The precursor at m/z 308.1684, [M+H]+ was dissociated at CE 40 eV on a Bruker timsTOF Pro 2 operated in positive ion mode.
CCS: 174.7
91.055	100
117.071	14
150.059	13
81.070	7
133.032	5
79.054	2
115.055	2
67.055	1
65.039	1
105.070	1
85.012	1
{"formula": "C17H25NO2S", "diagnostic_ions": "91.055 = benzyl/tropylium", "smiles": "C1(CC(NCC2CCCS2(=O)=O)c2ccccc2)CCC1"}
